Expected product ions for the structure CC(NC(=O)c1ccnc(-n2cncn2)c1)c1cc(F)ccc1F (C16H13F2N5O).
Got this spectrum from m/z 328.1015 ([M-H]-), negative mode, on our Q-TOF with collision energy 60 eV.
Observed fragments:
Intense (30-100%)	68.0261 [C2H2N3-], 93.0147 [C6H2F-]
Moderate (5-30%)	113.0206 [C6H3F2-], 212.0627, 145.0513 [C7H5N4-], 265.0543, 143.0358 [C7H3N4-], 238.0424, 162.0349
Faint (0-5%)	211.0321, 73.0082 [C6H-], 210.0458, 119.0293 [C8H4F-], 237.0578, 167.0177, 116.0237
CCS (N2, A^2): 177.0
